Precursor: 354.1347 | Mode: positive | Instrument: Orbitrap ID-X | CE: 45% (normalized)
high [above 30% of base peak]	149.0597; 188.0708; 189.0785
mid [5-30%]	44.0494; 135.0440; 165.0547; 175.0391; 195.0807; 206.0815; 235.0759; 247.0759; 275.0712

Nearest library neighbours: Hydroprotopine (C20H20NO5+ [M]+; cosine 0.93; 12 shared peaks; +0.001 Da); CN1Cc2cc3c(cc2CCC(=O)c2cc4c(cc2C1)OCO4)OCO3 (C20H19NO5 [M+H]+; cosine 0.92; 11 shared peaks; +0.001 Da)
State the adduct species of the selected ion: [M+H]+
Candidate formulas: C14H25Cl2N3O3 (+0.4 ppm), C21H23NS2 (+0.7 ppm), C10H20FN7O4S (-2.1 ppm), C18H24FNOS2 (-2.6 ppm), C20H19NO5 (+3.1 ppm); 36 CHNOPSFCl formulas within 5 ppm
Which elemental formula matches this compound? C20H19NO5
Which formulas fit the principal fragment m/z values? 275.0712 C18H11O3+; 135.0440 C8H7O2+
Going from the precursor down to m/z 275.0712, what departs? C2H9NO2
Any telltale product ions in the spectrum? 135.0440 = methylenedioxybenzyl or methoxybenzoyl
Classification: Protopine alkaloids
Moieties: ketone; tertiary amine; benzene ring
Compound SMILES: CN1CCc2cc3c(cc2C(=O)Cc2ccc4c(c2C1)OCO4)OCO3
Substance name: protopine
Which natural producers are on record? Chelidonium majus, Fumaria vaillantii, among others
